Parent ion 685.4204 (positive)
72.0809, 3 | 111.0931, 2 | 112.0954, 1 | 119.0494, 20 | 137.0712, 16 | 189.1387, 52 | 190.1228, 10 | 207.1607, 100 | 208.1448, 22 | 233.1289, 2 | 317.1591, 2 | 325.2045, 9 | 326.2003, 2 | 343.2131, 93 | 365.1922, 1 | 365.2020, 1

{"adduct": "[2M+H]+", "formula": "C19H26N4O2", "fragments": "343.2131 C19H27N4O2+, 207.1607 C11H19N4+, 189.1387 C12H17N2+", "smiles": "CCCn1cc(C(=O)NC(C)C(C)NC(=O)c2ccccc2C)cn1", "name": "2-methyl-N-{3-[(1-propyl-1H-pyrazol-4-yl)formamido]butan-2-yl}benzamide", "instrument": "Bruker timsTOF Pro 2", "collision_energy": "40 eV", "ccs": "264.3"}
